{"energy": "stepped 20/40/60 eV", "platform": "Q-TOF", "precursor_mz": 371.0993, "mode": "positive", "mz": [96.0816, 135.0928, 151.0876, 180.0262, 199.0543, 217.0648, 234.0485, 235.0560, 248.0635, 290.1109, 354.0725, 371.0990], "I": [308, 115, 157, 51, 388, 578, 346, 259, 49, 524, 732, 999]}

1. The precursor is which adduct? [M+H]+
2. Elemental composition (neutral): C15H16F2N4O3S
3. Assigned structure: c1(F)cc(NS(=O)(=O)c2cn3c(n2)CCCC3C)c(C(N)=O)cc1F
